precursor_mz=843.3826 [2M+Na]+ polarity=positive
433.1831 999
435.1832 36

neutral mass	410.1954
formula	C22H26N4O4
rdbe	12
instrument	Bruker timsTOF Pro 2
collision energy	40 eV
ccs	269.6
